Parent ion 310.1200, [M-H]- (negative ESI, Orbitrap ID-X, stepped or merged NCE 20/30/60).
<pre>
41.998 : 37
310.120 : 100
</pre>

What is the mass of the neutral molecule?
311.1270
Determine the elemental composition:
C17H17N3O3
Elucidated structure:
Cc1ccc(C)c(Oc2ccc(CN3C(=O)CNC3=O)cn2)c1
